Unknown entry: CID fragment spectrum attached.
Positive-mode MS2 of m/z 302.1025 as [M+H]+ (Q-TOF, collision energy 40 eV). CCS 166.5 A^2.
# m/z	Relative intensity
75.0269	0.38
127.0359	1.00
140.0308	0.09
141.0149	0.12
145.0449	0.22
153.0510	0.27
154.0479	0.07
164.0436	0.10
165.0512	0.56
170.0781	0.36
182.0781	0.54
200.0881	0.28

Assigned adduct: [M+H]+. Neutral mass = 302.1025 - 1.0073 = 301.0952 Da.
Taking C14H17F2NO2S from the 40 candidates at 10 ppm (+1.4 ppm error, RDBE 6).
Working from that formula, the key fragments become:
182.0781 C10H10F2N+, loss of C4H8O2S
170.0781 C9H10F2N+, loss of C5H8O2S
165.0512 C10H7F2+, loss of C4H11NO2S
127.0359 C7H5F2+, loss of C7H13NO2S
75.0269 C3H7S+, loss of C11H11F2NO2
Assign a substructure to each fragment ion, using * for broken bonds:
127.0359 *C(*)c1ccc(F)c(F)c1
75.0269 *CCSC
These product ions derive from c1(F)cc(C2OCCC2NC(=O)CCSC)ccc1F, molecular formula C14H17F2NO2S.
